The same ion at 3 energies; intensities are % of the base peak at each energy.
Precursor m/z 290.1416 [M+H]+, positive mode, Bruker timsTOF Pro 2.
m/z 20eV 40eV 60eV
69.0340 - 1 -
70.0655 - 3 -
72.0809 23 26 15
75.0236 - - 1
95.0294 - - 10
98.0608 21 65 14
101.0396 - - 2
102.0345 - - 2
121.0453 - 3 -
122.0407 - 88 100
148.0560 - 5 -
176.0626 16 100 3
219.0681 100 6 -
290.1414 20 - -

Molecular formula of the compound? C14H16FN5O. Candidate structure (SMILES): O=C(NCc1nc(-c2ccc(F)cc2)n[nH]1)N1CCCC1.
